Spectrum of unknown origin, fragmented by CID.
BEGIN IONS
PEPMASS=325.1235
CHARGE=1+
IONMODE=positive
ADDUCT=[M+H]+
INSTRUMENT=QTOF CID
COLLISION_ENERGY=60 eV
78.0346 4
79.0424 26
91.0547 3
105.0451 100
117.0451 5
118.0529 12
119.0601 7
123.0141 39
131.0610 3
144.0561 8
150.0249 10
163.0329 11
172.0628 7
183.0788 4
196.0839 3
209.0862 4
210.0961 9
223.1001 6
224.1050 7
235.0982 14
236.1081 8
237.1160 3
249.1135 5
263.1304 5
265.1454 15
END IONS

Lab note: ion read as [M+H]+, so M = 325.1235 - 1.0073 = 324.1162 Da.
59 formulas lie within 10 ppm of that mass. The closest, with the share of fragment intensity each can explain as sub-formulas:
C16H16N6S +1.6 ppm, 74%
C15H21ClN4S -4.1 ppm, 69%
C10H18F2N6O2S -5.5 ppm, 72%
Fragment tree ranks C16H16N6S first (+1.6 ppm, RDBE 12).
Diagnostic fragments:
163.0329 C8H7N2S+, loss of C8H10N4
150.0249 C7H6N2S+, loss of C9H11N4
123.0141 C6H5NS+, loss of C10H12N5
119.0601 C7H7N2+, loss of C9H10N4S
118.0529 C7H6N2+, loss of C9H11N4S
105.0451 C6H5N2+, loss of C10H12N4S
79.0424 C5H5N+, loss of C11H12N5S
Portions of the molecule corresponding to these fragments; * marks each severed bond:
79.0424 *c1ccncc1
We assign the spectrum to 4-(5-{5H,6H,7H,8H,9H-cyclohepta[d]pyrimidin-4-ylsulfanyl}-4H-1,2,4-triazol-3-yl)pyridine, formula C16H16N6S, SMILES c1cc(-c2nnc(Sc3ncnc4c3CCCCC4)[nH]2)ccn1.
